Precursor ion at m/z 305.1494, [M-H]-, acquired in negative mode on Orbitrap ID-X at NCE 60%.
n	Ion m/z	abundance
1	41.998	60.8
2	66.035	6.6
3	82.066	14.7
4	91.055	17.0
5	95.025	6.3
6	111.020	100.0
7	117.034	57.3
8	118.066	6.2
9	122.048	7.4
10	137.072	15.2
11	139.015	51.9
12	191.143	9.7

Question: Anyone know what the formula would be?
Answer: C16H22N2O4
Question: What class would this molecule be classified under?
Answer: Amino acids, peptides, and analogues
Question: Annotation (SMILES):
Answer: c1cccc(CC2(O)NC(=O)C(CC(C)C)(OC)NC2=O)c1
Question: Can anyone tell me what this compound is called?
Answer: Diatretol
Question: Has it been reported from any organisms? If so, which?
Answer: Lepista sordida, Clitocybe diatreta
